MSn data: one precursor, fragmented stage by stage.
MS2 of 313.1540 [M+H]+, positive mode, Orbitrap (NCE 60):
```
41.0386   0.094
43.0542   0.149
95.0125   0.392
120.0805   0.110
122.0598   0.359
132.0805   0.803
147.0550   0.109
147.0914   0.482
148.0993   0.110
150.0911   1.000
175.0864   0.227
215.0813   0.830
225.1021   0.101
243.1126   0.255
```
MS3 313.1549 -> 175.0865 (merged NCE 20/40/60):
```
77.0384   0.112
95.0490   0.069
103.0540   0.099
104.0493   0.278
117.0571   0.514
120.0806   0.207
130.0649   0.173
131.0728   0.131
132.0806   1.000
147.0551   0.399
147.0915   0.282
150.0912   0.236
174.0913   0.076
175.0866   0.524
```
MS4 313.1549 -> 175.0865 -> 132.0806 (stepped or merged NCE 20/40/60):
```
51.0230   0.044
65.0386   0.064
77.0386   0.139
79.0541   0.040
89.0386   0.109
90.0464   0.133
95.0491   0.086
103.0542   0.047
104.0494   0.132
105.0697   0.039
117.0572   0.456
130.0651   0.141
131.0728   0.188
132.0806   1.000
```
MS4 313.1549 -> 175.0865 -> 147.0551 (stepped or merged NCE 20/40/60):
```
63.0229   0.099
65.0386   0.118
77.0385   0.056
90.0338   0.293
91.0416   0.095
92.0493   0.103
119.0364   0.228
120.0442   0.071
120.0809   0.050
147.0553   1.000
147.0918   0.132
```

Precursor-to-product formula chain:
C18H21N2O3+ -(C8H10O2)-> C10H11N2O+ -(CHNO)-> C9H10N+
C18H21N2O3+ -(C8H10O2)-> C10H11N2O+ -(C2H4)-> C8H7N2O+
FORMULA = C18H20N2O3
SMILES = CC(C)C(=O)N1CCCc2ccc(NC(=O)c3ccco3)cc21
